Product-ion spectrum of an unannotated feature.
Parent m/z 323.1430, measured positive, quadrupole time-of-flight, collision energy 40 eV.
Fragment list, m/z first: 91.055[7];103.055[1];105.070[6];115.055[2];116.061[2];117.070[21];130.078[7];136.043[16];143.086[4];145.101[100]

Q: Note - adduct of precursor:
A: [M+H]+
Q: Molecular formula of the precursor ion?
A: C16H23N2O3S+
Q: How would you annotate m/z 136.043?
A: C4H10NO2S+
Q: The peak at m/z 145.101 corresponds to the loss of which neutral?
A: C5H10N2O3S
Q: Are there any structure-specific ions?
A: 91.055 = benzyl/tropylium
Q: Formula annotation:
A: C16H22N2O3S
Q: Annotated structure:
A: O=C(NC1CCS(=O)(=O)C1)NC1CCCCc2ccccc21
